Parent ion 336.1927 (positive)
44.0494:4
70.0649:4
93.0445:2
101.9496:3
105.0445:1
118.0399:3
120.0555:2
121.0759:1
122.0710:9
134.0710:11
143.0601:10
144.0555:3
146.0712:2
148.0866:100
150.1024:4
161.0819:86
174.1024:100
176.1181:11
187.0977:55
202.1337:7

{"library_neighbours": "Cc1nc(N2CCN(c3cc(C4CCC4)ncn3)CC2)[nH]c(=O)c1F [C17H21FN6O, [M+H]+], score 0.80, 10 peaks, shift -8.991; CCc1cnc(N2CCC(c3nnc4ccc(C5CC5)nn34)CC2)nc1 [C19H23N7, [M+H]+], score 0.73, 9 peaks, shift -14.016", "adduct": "[M+H]+", "formula": "C18H21N7", "precursor_ion": "C18H22N7+", "fragments": "187.0977 C10H11N4+; 176.1181 C10H14N3+; 174.1024 C10H12N3+; 161.0819 C8H9N4+; 148.0866 C8H10N3+; 143.0601 C9H7N2+; 134.0710 C7H8N3+; 122.0710 C6H8N3+", "groups": "piperazine, pyrimidine", "smiles": "c1nc(C2CCC2)cc(N2CCN(c3ncnc4cc[nH]c34)CC2)n1", "instrument": "Orbitrap ID-X", "collision_energy": "NCE 60%"}
